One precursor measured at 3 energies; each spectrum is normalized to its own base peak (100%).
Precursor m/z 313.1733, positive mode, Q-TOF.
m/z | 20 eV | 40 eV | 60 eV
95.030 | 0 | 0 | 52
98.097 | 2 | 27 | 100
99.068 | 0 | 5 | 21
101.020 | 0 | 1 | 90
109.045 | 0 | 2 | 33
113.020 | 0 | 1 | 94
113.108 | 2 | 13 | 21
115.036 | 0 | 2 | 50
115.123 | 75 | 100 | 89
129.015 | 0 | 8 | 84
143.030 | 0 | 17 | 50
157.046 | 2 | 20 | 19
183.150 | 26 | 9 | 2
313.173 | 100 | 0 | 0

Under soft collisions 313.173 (C16H23F2N2O2+) leads; under hard collisions 98.097 (C6H12N+) leads.
Fragmented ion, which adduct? [M+H]+
Which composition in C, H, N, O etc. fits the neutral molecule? C16H22F2N2O2
Elucidated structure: CC1CN(C(=O)CCCOc2ccc(F)cc2F)CC(C)N1
